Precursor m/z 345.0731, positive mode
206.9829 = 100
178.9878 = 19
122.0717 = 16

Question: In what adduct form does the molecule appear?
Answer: [M+H]+
Question: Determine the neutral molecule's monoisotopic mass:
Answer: 344.0652
Question: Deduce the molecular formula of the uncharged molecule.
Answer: C14H12ClF3N4O
Question: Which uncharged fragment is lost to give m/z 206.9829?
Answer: C6H10N4
Question: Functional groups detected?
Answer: amide; benzene ring; trifluoromethyl; aryl chloride
Question: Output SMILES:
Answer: O=C(NCc1nncn1C1CC1)c1cc(Cl)cc(C(F)(F)F)c1
Question: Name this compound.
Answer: 3-chloro-N-[(4-cyclopropyl-4H-1,2,4-triazol-3-yl)methyl]-5-(trifluoromethyl)benzamide
Question: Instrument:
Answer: Bruker timsTOF Pro 2
Question: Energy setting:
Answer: 40 eV
Question: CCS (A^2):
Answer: 180.6
